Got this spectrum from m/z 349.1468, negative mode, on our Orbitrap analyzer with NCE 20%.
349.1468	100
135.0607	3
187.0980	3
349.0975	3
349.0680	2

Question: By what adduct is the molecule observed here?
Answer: [M-H]-
Question: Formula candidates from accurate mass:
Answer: C12H20F6N4O (-0.2 ppm), C20H19FN4O (-0.6 ppm), C22H23ClN2 (-2.6 ppm), C15H19F5N4 (+3.1 ppm), C17H25F3O2S (+3.8 ppm); 32 CHNOPSFCl formulas within 5 ppm
Question: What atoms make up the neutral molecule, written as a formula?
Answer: C20H19FN4O
Question: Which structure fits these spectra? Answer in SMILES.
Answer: C1C(C(=O)Nc2ccc(-n3nc(C)cc3C)nc2)C1c1ccc(F)cc1
